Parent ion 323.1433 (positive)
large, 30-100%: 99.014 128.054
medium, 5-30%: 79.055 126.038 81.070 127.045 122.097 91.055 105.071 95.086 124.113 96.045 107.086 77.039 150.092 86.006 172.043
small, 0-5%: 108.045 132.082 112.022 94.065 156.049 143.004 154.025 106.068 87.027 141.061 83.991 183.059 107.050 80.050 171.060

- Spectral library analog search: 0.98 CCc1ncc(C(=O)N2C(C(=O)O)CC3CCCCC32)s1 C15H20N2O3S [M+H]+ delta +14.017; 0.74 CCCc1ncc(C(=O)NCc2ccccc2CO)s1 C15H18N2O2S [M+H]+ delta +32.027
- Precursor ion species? [M+H]+
- What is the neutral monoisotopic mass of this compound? 322.1351
- Elemental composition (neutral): C16H22N2O3S
- Assign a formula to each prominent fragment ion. 128.054 C6H10NS+; 99.014 C4H5NS+; 79.055 C6H7+
- Which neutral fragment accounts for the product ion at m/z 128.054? C10H13NO3
- Assigned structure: CCCc1ncc(C(=O)N2C(C(=O)O)CC3CCCCC32)s1
- Instrument: Bruker timsTOF Pro 2
- Collision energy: 60 eV
- CCS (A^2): 179.2
